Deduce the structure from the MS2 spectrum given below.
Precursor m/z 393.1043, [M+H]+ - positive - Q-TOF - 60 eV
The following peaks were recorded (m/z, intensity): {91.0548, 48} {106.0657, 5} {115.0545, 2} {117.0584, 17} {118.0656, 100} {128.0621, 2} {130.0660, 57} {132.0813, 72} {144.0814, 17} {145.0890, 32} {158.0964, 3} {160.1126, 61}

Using [M+H]+, the arithmetic 393.1043 - 1.0073 gives 392.0970 Da for M.
187 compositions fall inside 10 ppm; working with C19H21ClN2O3S (+2.3 ppm; RDBE 10).
The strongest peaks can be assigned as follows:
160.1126 C11H14N+, loss of C8H8ClNO3S
145.0890 C10H11N+, loss of C9H11ClNO3S
144.0814 C10H10N+, loss of C9H12ClNO3S
132.0813 C9H10N+, loss of C10H12ClNO3S
130.0660 C9H8N+, loss of C10H14ClNO3S
118.0656 C8H8N+, loss of C11H14ClNO3S
117.0584 C8H7N+, loss of C11H15ClNO3S
106.0657 C7H8N+, loss of C12H14ClNO3S
91.0548 C7H7+, loss of C12H15ClN2O3S; benzyl/tropylium
Structure: CS(=O)(=O)c1ccc(Cl)c(NC(=O)CN2c3ccccc3CCC2C)c1 (C19H21ClN2O3S).
